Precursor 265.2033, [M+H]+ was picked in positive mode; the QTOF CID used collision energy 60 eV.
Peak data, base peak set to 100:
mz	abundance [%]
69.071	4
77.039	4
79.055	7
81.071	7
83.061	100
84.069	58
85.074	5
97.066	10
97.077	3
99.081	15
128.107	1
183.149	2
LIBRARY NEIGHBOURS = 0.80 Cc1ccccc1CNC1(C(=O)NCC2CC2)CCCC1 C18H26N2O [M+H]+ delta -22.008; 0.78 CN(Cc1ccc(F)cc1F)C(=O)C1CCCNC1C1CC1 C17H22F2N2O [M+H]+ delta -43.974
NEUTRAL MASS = 264.1950
FORMULA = C14H24N4O
FRAGMENTS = 99.081 C6H11O+; 84.069 C4H8N2+; 83.061 C4H7N2+
SMILES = Cn1ccnc1C1CNCCN1CC1CCOCC1
